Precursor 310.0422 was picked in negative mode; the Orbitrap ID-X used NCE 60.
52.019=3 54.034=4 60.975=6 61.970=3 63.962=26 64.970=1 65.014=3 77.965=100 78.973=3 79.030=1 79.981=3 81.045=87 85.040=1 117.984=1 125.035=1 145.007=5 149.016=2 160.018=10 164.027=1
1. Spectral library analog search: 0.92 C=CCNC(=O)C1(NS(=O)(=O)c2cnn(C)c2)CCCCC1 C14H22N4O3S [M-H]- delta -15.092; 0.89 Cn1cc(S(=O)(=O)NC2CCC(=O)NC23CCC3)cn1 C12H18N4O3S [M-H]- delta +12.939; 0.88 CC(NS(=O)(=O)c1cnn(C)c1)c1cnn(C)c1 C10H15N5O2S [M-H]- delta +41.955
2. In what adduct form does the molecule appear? [M-H]-
3. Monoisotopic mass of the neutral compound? 311.0495
4. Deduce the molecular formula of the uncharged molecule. C13H14ClN3O2S
5. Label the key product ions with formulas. 160.018 C4H6N3O2S-; 145.007 C4H5N2O2S-; 81.045 C4H5N2-; 77.965 NO2S-; 63.962 O2S-
6. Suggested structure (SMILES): Cn1cc(S(=O)(=O)NC2CCc3c(Cl)cccc32)cn1
